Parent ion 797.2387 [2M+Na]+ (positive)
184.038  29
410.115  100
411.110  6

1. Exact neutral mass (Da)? 387.1253
2. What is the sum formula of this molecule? C19H21N3O4S
3. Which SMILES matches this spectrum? Cc1ccc2c(c1)OC1(C)CC2NC(=O)N1Cc1ccc(S(N)(=O)=O)cc1
4. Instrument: Bruker timsTOF Pro 2
5. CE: 20/40/60 eV combined
6. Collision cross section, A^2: 270.9
